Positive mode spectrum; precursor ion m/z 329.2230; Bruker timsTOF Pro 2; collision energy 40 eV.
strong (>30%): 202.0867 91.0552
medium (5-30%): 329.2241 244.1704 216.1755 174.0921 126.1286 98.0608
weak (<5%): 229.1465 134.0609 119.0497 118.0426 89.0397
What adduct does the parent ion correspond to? [M+H]+
Identify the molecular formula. C20H28N2O2
Output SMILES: CCC1CCC(C)N(C(=O)c2ccc(CN3CCCC3=O)cc2)C1
